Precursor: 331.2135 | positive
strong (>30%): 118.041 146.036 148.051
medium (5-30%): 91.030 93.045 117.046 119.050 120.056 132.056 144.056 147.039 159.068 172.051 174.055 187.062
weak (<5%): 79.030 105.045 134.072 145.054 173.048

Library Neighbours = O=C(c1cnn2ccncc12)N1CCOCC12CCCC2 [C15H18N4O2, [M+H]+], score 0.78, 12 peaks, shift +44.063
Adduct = [M+H]+
Neutral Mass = 330.2056
Candidate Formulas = C11H26N10S (-0.1 ppm), C18H26N4O2 (+2.0 ppm), C18H34OS2 (+3.4 ppm), C15H30N4O2S (-8.2 ppm); 19 CHNOPSFCl formulas within 10 ppm
Formula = C18H26N4O2
Precursor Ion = C18H27N4O2+
Rdbe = 8
Smiles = CCCN(C(=O)c1cnn2ccncc12)C1CC(OCC)C1(C)C
Name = N-(3-ethoxy-2,2-dimethylcyclobutyl)-N-propylpyrazolo[1,5-a]pyrazine-3-carboxamide
Instrument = Bruker timsTOF Pro 2
Collision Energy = 60 eV
Ccs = 188.2
